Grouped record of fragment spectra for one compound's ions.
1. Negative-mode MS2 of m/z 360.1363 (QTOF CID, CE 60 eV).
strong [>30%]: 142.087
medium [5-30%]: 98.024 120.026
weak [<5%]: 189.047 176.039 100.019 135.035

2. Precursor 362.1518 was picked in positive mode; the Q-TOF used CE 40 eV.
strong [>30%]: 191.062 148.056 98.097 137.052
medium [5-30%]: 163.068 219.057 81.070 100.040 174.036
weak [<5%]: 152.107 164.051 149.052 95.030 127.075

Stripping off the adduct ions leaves 361.1436 from 360.1363 as [M-H]-; 361.1445 from 362.1518 as [M+H]+.
{"formula": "C18H20FN3O4", "fragments": "from the [M-H]- precursor, 189.047 C10H6FN2O-, 176.039 C9H5FN2O-, 142.087 C7H12NO2-, 98.024 C4H4NO2-", "smiles": "O=C(CCc1nc(-c2ccc(F)cc2)no1)NC1(C(=O)O)CCCCC1"}
